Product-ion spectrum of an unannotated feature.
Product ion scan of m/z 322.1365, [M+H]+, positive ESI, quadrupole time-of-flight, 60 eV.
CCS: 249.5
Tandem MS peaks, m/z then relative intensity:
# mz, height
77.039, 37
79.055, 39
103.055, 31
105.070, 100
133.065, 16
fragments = 105.070 C8H9+; 103.055 C8H7+; 77.039 C6H5+
diagnostic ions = 77.039 = phenyl
formula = C16H17F2N3O2
rdbe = 9
groups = amide; benzene ring
smiles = Cc1cc(C)cc(C(=O)NC2(c3noc(C(F)F)n3)CCC2)c1
